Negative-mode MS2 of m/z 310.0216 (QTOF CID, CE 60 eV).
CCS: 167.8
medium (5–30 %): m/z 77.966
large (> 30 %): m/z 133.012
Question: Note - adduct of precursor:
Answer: [M-H]-
Question: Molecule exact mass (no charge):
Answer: 311.0286
Question: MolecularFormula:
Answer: C13H13NO4S2
Question: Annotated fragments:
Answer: 133.012 C8H5S-; 77.966 NO2S-
Question: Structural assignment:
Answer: O=C(O)C1CC(NS(=O)(=O)c2csc3ccccc23)C1
